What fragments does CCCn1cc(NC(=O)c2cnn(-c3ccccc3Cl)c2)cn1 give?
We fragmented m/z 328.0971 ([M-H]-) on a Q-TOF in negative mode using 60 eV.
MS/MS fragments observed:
30-100% | 90.036 [C6H4N-]	126.011	150.011
5-30% | 81.047 [C4H5N2-]	105.033	114.034	141.045 [C9H5N2-]	167.023	177.021	203.001 [C10H4ClN2O-]
0-5% | 139.030 [C9H3N2-]	175.005 [C9H4ClN2-]
